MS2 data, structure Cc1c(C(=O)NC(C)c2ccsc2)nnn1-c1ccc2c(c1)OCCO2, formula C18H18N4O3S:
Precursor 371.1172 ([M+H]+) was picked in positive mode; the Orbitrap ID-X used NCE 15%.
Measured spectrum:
strong (>30%): 111.0263 261.0984
medium (5-30%): 262.0826
weak (<5%): 190.0864 216.0659
